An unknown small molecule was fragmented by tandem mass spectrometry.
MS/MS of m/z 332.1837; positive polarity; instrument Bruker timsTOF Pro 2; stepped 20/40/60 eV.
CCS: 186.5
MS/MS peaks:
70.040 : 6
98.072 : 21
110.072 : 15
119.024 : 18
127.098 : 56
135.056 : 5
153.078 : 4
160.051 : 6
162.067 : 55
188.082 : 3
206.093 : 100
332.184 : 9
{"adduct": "[M+H]+", "neutral_mass": "331.1757", "formula": "C15H21N7O2", "groups": "urea, pyridine, morpholine", "smiles": "C1COCCN1c1ccc(NC(=O)NCc2nncn2CC)cn1"}
